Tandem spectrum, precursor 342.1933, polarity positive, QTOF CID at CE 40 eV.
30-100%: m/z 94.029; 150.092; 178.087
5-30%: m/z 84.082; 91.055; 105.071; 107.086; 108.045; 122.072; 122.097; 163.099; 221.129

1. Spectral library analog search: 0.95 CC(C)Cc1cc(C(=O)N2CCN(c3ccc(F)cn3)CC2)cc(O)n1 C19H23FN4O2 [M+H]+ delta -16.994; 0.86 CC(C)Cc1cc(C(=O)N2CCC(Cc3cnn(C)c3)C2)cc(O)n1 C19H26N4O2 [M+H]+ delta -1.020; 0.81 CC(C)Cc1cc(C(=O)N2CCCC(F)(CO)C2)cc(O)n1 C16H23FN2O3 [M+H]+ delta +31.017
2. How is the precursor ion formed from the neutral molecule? [M+H]+
3. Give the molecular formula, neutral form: C18H23N5O2
4. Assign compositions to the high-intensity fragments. 221.129 C12H17N2O2+; 178.087 C10H12NO2+; 150.092 C9H12NO+; 108.045 C6H6NO+; 94.029 C5H4NO+
5. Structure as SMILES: CC(C)Cc1cc(C(=O)N2CCN(c3ncccn3)CC2)cc(O)n1
